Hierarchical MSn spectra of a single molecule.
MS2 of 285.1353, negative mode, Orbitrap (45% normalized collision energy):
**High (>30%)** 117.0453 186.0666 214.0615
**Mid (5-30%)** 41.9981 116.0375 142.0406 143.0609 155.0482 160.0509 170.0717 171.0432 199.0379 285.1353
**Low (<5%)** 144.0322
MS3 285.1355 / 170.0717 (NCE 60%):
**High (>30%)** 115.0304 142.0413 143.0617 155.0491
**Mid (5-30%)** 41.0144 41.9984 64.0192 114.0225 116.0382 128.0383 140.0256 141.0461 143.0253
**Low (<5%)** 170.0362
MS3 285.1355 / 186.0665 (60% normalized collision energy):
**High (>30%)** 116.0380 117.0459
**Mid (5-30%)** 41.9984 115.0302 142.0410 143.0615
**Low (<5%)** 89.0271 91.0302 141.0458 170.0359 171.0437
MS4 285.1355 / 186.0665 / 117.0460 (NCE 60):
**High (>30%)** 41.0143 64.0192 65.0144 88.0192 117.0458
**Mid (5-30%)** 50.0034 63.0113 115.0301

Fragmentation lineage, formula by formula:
C15H17N4O2-, minus C5H9NO2 gives C10H8N3-
C15H17N4O2-, minus C5H9NO gives C10H8N3O-, minus C3H3NO gives C7H5N2-
Precursor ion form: [M-H]-. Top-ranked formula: C15H18N4O2. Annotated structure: CC(NC(=O)c1ccc2cn[nH]c2c1)C(=O)N1CCCC1.
